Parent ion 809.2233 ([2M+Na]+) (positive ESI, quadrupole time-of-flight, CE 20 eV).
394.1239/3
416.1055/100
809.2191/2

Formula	C16H14F3N7O2
Rdbe	12
